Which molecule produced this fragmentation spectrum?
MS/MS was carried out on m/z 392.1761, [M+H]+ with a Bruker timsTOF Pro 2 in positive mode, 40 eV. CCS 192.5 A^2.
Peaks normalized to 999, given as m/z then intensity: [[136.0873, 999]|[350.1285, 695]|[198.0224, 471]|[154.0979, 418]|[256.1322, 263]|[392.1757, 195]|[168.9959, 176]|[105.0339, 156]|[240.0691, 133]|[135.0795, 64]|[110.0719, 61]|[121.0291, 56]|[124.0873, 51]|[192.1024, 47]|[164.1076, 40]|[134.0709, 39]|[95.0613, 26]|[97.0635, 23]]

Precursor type [M+H]+; M(neutral) = 392.1761 - 1.0073 = 391.1688 Da.
Formula: C18H25N5O3S, +2.6 ppm, RDBE 9 (one of 98 candidates at 10 ppm).
Reading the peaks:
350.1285 C15H20N5O3S+, loss of propene (C3H6)
240.0691 C11H14NO3S+, loss of C7H12N4
198.0224 C8H8NO3S+, loss of C10H18N4
168.9959 C7H5O3S+, loss of C11H21N5
136.0873 C7H10N3+, loss of C11H16N2O3S
134.0709 C7H8N3+, loss of C11H18N2O3S
124.0873 C6H10N3+, loss of C12H16N2O3S
110.0719 C5H8N3+, loss of C13H18N2O3S
105.0339 C7H5O+, loss of C11H21N5O2S; benzoyl
Spectrum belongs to 3-[methyl(propan-2-yl)sulfamoyl]-N-{2-methyl-5H,6H,7H,8H-[1,2,4]triazolo[1,5-a]pyridin-6-yl}benzamide (C18H25N5O3S); structure given as Cc1nc2n(n1)CC(NC(=O)c1cccc(S(=O)(=O)N(C)C(C)C)c1)CC2.
